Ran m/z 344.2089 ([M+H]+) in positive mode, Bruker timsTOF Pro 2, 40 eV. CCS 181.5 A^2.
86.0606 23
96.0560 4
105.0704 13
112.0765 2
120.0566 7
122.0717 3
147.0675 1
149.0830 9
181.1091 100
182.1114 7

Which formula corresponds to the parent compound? C18H25N5O2. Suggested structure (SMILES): COC1CC(c2ncn[nH]2)N(CC(=O)N(C)Cc2ccccc2C)C1.
